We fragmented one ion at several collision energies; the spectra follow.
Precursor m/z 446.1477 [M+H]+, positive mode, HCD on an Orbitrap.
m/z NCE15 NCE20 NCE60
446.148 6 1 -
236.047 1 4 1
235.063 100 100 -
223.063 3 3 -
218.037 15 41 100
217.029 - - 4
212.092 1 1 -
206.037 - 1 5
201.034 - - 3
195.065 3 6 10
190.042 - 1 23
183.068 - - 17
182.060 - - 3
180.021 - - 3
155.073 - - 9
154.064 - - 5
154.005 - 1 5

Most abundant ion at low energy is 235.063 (C12H12ClN2O+); at high energy it is 218.037 (C12H9ClNO+).
{"fragments": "235.063 C12H12ClN2O+, 218.037 C12H9ClNO+, 190.042 C11H9ClN+, 183.068 C9H12ClN2+", "formula": "C22H24ClN3O5", "class": "Piperidines", "smiles": "COc1cc(C(=O)N2CCC3(CC2)NC(=O)c2ccc(Cl)cc2N3)cc(OC)c1OC", "name": "7'-CHLORO-1-(3,4,5-TRIMETHOXYBENZOYL)-3',4'-DIHYDRO-1'H-SPIRO[PIPERIDINE-4,2'-QUINAZOLIN]-4'-ONE"}
